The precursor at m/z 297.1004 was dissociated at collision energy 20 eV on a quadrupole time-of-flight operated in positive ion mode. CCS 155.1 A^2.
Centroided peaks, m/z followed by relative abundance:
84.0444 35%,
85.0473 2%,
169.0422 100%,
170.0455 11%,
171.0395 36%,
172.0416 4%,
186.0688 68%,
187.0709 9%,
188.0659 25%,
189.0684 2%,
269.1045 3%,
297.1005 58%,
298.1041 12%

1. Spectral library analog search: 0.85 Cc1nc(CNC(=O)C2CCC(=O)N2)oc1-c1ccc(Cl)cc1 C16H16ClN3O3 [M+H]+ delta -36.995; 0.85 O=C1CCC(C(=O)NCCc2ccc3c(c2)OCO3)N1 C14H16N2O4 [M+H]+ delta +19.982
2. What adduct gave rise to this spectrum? [M+H]+
3. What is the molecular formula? C14H17ClN2O3
4. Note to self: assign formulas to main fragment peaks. 186.0688 C9H13ClNO+, 169.0422 C9H10ClO+, 84.0444 C4H6NO+
5. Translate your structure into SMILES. c1cc(CCNC(=O)C2CCC(=O)N2)c(Cl)cc1OC
